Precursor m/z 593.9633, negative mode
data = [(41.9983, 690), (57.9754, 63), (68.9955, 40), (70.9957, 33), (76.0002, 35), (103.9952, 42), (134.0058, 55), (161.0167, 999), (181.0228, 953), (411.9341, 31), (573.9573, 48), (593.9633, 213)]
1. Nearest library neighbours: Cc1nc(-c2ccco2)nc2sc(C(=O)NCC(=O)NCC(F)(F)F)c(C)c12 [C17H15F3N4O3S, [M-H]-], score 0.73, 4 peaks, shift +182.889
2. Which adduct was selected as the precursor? [M-H]-
3. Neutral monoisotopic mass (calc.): 594.9726
4. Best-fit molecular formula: C20H14Cl3F6N3O3S
5. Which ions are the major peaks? 573.9573 C20H12Cl3F5N3O3S-; 181.0228 C5H4F3N2O2-; 161.0167 C5H3F2N2O2-; 103.9952 C3F2NO-; 76.0002 C2F2N-; 68.9955 CF3-; 41.9983 CNO-
6. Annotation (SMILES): Cc1cc(C2=NOC(c3cc(Cl)c(Cl)c(Cl)c3)(C(F)(F)F)C2)sc1C(=O)NCC(=O)NCC(F)(F)F
7. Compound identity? Lotilaner
8. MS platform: Orbitrap ID-X, MSn scans merged into one pseudo-MS2
9. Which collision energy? NCE 20/30/40/60 merged
